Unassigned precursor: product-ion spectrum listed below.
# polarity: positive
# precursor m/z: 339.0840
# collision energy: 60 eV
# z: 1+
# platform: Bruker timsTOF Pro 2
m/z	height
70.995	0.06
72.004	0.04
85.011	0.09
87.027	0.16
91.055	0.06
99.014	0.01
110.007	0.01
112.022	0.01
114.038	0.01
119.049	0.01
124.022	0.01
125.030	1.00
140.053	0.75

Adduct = [M+H]+
Formula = C15H18N2O3S2
Smiles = CCc1csc(C(C)NS(=O)(=O)c2cccc3c2OCC3)n1
